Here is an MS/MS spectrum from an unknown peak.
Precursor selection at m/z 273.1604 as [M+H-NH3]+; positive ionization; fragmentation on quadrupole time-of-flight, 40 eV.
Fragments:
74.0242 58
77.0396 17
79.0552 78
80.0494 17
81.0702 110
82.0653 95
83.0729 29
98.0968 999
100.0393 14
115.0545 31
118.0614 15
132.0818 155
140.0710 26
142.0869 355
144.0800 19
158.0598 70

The [M+H-NH3]+ assignment implies a neutral mass of 273.1604 + 16.0193 = 289.1797 Da.
Candidates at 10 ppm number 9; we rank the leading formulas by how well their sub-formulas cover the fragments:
C16H23N3O2 +2.2 ppm, 99%
C13H24FN3O3 -1.7 ppm, 94%
C9H23N9S -0.1 ppm, 90%
C13H27N3O2S -9.4 ppm, 86%
C9H20FN9O +7.6 ppm, 76%
C16H23N3O2 is favoured by the fragmentation data (+2.2 ppm; RDBE 7).
Fragments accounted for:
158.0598 C10H8NO+, loss of C6H13NO
142.0869 C7H12NO2+, loss of C9H9N
132.0818 C9H10N+, loss of C7H11NO2
98.0968 C6H12N+, loss of C10H9NO2
82.0653 C5H8N+, loss of C11H13NO2
81.0702 C6H9+, loss of C10H12N2O2
79.0552 C6H7+, loss of C10H14N2O2
Bond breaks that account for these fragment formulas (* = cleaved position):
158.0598 *C(=O)NC1Cc2ccccc2C1*
142.0869 *C(=O)N1CCC(C)(O)CC1
132.0818 *C1Cc2ccccc2C1N
98.0968 *N1CCC(*)(C)CC1
This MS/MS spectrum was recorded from CC1(O)CCN(C(=O)NC2Cc3ccccc3C2N)CC1, which has the formula C16H23N3O2.
